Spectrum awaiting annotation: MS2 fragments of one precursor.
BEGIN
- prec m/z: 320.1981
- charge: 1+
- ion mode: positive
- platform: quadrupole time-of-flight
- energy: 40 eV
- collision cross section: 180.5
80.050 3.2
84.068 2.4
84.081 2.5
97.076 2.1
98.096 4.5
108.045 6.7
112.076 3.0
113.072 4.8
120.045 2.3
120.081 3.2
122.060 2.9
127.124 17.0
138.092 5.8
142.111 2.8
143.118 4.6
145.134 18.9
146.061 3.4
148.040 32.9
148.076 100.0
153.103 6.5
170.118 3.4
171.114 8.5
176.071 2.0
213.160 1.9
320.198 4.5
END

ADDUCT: [M+H]+
FORMULA: C17H25N3O3
SMILES: C(C(C)O)N1CCN(C(=O)C2CCOC2c2ccncc2)CC1
